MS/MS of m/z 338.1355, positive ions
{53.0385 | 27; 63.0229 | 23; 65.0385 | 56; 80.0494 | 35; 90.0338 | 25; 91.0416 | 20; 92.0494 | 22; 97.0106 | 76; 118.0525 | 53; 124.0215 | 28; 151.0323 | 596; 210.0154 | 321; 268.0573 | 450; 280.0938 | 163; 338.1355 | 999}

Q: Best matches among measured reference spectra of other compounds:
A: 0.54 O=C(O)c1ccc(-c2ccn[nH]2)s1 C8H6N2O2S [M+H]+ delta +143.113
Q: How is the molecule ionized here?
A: [M+H]+
Q: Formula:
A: C16H23N3OS2
Q: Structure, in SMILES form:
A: C1(C)(C)Cc2c(sc3nc(SCCC(C)C)nc(N)c23)CO1
Q: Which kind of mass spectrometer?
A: Orbitrap ID-X, MSn scans merged into one pseudo-MS2
Q: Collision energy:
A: stepped or merged NCE 20/40/45/60
